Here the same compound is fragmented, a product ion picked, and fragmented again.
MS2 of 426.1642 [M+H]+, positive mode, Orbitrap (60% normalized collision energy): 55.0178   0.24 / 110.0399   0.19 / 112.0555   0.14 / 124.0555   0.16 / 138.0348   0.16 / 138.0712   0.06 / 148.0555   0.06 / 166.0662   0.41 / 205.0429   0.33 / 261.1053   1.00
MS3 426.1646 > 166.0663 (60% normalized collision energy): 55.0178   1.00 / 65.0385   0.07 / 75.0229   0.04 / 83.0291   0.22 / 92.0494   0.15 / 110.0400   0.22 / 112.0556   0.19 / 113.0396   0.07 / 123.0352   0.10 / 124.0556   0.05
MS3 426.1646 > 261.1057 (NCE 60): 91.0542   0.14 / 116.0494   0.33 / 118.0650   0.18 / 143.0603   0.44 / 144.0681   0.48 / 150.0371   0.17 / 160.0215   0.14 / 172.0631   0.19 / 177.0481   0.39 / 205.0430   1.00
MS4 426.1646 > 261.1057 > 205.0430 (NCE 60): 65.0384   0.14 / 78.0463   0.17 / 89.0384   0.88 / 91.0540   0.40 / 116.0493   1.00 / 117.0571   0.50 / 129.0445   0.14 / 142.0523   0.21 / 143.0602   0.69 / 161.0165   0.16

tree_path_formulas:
C23H25FN3O2S+ -(C14H16N2OS)-> C9H9FNO+
C23H25FN3O2S+ -(C9H8FNO)-> C14H17N2OS+ -(C4H8)-> C10H9N2OS+
1. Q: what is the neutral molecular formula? C23H24FN3O2S
2. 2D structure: CCc1c(C#N)c(SCCC(=O)Nc2ccc(F)cc2)nc2c1C(=O)CC(C)(C)C2
